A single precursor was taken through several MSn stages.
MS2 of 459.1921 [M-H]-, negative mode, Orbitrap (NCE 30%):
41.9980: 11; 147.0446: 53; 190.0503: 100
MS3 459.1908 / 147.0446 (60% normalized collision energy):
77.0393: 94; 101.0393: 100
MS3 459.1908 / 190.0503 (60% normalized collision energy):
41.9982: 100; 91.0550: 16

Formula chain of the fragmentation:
C27H27N2O5-, minus C18H20N2O3 gives C9H7O2-
C27H27N2O5-, minus C17H19NO2 gives C10H8NO3-
formula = C27H28N2O5
class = Carboxylic acids and derivatives
smiles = COc1cc2c(cc1OC)C(c1ccccc1)N(C(=O)NC(Cc1ccccc1)C(=O)O)CC2
